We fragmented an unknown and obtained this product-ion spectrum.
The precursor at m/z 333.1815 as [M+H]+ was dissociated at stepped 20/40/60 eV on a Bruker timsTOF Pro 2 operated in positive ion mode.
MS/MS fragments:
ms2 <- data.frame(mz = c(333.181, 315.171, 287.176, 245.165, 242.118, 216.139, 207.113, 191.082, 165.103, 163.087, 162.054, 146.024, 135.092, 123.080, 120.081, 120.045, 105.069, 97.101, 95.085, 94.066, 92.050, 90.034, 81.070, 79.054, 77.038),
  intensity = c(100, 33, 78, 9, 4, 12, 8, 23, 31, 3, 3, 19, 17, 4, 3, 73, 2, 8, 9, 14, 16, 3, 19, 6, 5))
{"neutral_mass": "332.1736", "fragments": "315.171 C18H23N2O3+; 287.176 C17H23N2O2+; 120.045 C7H6NO+", "formula": "C18H24N2O4", "groups": "carboxylic acid; amide; benzene ring", "smiles": "CCNC(=O)c1ccc(NC(=O)CC2(C(=O)O)CCCCC2)cc1", "name": "1-({[4-(ethylcarbamoyl)phenyl]carbamoyl}methyl)cyclohexane-1-carboxylic acid"}
